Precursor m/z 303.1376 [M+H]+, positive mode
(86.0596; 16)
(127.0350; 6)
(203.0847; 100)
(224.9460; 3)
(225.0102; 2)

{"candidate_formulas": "C13H22N2O4S (+1.0 ppm), C13H20ClFN4O (-2.1 ppm), C8H23ClN6O2S (+3.8 ppm), C15H24Cl2N2 (-4.4 ppm), C18H19FO3 (-5.0 ppm); 20 CHNOPSFCl formulas within 5 ppm", "formula": "C13H22N2O4S", "smiles": "CC(C)(C)OC(=O)N1CC(O)CC1C(=O)N1CCSC1", "instrument": "Orbitrap ID-X", "collision_energy": "20% (normalized)"}
